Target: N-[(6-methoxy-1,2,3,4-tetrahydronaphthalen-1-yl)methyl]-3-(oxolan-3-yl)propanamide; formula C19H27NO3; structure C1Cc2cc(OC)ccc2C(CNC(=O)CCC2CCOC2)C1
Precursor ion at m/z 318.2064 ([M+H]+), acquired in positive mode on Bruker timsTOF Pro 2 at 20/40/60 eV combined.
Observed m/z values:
318.2065 (44), 175.1125 (100), 160.0890 (17), 147.0810 (9), 146.0732 (13), 145.0657 (11), 133.0657 (4), 131.0501 (7), 129.0702 (4), 128.0628 (4), 121.0655 (11), 117.0706 (4), 105.0709 (5), 103.0550 (4), 91.0550 (8), 83.0494 (4)
Collision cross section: 178.4
